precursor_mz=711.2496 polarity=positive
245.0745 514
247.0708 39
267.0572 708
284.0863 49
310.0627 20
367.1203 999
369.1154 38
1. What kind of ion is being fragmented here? [2M+Na]+
2. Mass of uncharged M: 344.1307
3. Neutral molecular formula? C17H20N4O2S
4. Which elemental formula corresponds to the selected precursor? C34H40N8NaO4S2+
5. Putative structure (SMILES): Cc1ccc(-n2ccnc2SCC(=O)NC(=O)NC2CC2)c(C)c1
6. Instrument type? Bruker timsTOF Pro 2
7. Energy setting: stepped 20/40/60 eV
8. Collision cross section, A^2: 289.1
